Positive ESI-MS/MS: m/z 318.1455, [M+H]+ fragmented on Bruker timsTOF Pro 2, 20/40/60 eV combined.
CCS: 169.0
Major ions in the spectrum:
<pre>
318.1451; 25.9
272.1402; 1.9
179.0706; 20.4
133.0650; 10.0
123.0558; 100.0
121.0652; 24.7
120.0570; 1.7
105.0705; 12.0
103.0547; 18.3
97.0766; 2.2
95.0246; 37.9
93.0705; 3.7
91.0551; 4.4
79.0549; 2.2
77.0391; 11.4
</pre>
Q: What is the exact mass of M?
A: 317.1376
Q: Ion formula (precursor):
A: C16H20N3O4+
Q: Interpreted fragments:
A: 179.0706 C10H11O3+, 133.0650 C9H9O+, 123.0558 C6H7N2O+, 121.0652 C8H9O+, 105.0705 C8H9+, 103.0547 C8H7+, 95.0246 C4H3N2O+, 77.0391 C6H5+
Q: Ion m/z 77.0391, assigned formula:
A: C6H5+
Q: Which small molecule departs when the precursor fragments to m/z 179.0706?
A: C6H9N3O
Q: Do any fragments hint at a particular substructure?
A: 91.0551 = benzyl/tropylium; 77.0391 = phenyl
Q: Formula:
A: C16H19N3O4
Q: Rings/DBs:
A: 9
Q: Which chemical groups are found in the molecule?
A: carboxylic acid; amide; benzene ring; pyrazole
Q: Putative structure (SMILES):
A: CCn1cc(C(=O)NCCc2ccc(OCC(=O)O)cc2)cn1
